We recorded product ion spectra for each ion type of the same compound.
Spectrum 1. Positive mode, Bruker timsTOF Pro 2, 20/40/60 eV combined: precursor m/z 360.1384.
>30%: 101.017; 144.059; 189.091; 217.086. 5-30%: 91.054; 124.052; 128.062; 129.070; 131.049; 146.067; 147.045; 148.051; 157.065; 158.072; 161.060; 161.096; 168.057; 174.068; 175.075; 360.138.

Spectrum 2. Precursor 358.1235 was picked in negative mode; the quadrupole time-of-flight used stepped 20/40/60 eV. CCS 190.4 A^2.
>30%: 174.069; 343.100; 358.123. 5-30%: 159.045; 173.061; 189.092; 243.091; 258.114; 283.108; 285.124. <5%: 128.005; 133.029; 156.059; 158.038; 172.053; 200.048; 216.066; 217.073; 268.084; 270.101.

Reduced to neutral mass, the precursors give 359.1311 from 360.1384 as [M+H]+; 359.1308 from 358.1235 as [M-H]-.
{"formula": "C18H21N3O3S", "fragments": "from the [M+H]+ precursor, 217.086 C13H13O3+, 189.091 C12H13O2+, 161.060 C10H9O2+, 144.059 C5H10N3S+, 101.017 C3H5N2S+", "smiles": "COc1ccc2c(c1)C1(CCO2)CC1C(=O)NC(C)c1nnc(C)s1"}
